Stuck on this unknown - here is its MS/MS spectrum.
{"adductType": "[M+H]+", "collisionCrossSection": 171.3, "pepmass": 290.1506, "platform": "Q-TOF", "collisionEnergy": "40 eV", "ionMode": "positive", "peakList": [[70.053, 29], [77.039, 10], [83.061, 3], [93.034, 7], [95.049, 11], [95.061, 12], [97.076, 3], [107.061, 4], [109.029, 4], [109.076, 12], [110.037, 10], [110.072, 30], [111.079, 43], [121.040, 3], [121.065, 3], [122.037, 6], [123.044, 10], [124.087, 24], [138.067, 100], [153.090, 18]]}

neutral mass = 289.1426
precursor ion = C15H20N3O3+
fragments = 138.067 C6H8N3O+; 111.079 C7H11O+; 110.072 C5H8N3+
diagnostic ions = 77.039 = phenyl
formula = C15H19N3O3
rdbe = 8
smiles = CCOc1ccccc1OCC(=O)Nc1c(C)n[nH]c1C
